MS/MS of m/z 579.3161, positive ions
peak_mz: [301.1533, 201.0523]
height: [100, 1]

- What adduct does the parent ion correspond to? [2M+Na]+
- Write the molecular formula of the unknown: C15H22N2O3
- Key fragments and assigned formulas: 301.1533 C15H22N2NaO3+
- Does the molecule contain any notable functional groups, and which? amide; methoxy; secondary amine; benzene ring
- Structure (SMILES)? COc1cc(C)ccc1OCC(=O)N1CCCNCC1
- Identify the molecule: 1-(1,4-diazepan-1-yl)-2-(2-methoxy-4-methylphenoxy)ethan-1-one
- Which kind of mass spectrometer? Bruker timsTOF Pro 2
- CE: 40 eV
- Collision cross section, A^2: 242.1
